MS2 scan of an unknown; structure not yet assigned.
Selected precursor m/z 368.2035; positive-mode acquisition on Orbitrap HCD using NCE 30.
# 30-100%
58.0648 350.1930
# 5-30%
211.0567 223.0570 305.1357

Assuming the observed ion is [M+H]+, M is 368.2035 - 1.0073 = 367.1962 Da.
Q: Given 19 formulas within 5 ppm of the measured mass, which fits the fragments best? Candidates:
C20H27F2NO3 +0.9 ppm, 96%
C13H27F2N7OS -1.0 ppm, 100%
C15H25N7O4 -1.6 ppm, 96%
C23H29NOS -2.1 ppm, 100%
C17H28F3NO4 -2.2 ppm, 96%
Tied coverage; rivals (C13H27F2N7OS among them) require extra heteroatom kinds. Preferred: C23H29NOS, -2.1 ppm, RDBE 10.
Fragment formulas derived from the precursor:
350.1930 C23H28NS+, loss of water (H2O)
305.1357 C21H21S+, loss of C2H9NO
223.0570 C15H11S+, loss of C8H19NO
211.0567 C14H11S+, loss of C9H19NO
58.0648 C3H8N+, loss of C20H22OS; dimethyliminium
Observed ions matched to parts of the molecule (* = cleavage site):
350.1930 *C1(C2CCCCC2CN(C)C)c2ccccc2CSc2ccccc21
305.1357 *CC1CCCCC1C1(*)c2ccccc2CSc2ccccc21
211.0567 *C1(*)c2ccccc2CSc2ccccc21
58.0648 *CN(C)C
Verdict: 11-)2-)(dimethylamino)methyl(cyclohexyl(-6H-benzo)c()1(benzothiepin-11-ol, formula C23H29NOS, SMILES CN(C)CC1CCCCC1C1(O)c2ccccc2CSc2ccccc21.
